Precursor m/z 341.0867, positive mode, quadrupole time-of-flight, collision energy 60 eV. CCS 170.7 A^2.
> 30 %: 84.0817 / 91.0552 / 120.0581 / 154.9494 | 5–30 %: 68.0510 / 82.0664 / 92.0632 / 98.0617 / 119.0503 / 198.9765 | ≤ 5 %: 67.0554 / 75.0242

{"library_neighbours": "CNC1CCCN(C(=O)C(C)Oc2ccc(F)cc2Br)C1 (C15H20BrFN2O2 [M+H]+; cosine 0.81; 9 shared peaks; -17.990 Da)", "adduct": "[M+H]+", "neutral_mass": "340.0786", "formula": "C15H21BrN2O2", "diagnostic_ions": "84.0817 = tetrahydropyridinium (piperidine type)", "smiles": "c1cccc(OC(C)C(=O)N(C)C2CCNCC2)c1Br"}
